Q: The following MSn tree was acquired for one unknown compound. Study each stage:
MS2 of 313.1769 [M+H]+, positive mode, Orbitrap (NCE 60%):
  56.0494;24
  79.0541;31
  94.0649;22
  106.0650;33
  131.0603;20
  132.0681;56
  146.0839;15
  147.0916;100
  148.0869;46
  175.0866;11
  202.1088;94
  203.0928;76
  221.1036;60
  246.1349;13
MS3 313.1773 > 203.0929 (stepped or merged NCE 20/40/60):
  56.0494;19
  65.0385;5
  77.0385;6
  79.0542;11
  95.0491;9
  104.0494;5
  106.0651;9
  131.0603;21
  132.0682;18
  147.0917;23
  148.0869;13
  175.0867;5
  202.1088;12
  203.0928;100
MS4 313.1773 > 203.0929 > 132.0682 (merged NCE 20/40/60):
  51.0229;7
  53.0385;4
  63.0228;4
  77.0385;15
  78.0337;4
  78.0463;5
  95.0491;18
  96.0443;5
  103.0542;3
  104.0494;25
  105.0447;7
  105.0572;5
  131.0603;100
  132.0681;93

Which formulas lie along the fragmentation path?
C16H21N6O+ -(C6H10N2)-> C10H11N4O+
Determine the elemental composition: C16H20N6O. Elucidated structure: Cc1nn(C)c(C)c1-c1cc(C(=O)NCCn2cccc2)[nH]n1.
